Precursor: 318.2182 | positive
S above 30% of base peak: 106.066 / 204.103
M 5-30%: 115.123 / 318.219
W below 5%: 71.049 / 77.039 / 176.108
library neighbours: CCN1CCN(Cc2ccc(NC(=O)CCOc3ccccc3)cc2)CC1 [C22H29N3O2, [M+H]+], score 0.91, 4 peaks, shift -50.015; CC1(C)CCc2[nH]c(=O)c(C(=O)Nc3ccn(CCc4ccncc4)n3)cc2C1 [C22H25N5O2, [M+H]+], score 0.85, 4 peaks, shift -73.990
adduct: [M+H]+
candidate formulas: C11H27N9S (-0.3 ppm), C15H28FN3O3 (-1.7 ppm), C18H27N3O2 (+1.9 ppm), C17H32ClNO2 (-3.9 ppm), C13H27F4N3O (+6.0 ppm); 12 CHNOPSFCl formulas within 10 ppm
formula: C18H27N3O2
precursor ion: C18H28N3O2+
fragments: 204.103 C12H14NO2+; 115.123 C6H15N2+; 106.066 C7H8N+; 71.049 C4H7O+
smiles: CCN1CCN(Cc2ccc(NC(=O)C3CCCO3)cc2)CC1
instrument: Bruker timsTOF Pro 2
collision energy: stepped 20/40/60 eV
ccs: 188.7
